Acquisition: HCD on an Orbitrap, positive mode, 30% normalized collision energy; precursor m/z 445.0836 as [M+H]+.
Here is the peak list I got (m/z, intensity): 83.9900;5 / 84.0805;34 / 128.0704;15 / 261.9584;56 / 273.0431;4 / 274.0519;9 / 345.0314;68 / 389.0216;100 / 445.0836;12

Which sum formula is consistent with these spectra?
C15H21IN6O2
Annotated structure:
CC(C)(C)OC(=O)N1CCCC(n2nc(I)c3c(N)ncnc32)C1
